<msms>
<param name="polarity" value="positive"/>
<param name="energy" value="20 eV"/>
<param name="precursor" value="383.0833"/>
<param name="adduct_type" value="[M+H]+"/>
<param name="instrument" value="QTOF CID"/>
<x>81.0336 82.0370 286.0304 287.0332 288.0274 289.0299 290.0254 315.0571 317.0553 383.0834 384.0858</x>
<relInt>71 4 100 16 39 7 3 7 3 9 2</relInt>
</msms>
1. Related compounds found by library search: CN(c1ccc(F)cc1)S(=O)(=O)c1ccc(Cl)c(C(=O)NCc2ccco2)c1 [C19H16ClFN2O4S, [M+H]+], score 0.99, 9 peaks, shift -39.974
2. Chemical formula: C17H19ClN2O4S
3. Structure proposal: C1CCCCN1S(=O)(=O)c1ccc(Cl)c(C(=O)NCc2ccco2)c1
4. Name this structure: 2-chloro-N-[(furan-2-yl)methyl]-5-(piperidine-1-sulfonyl)benzamide
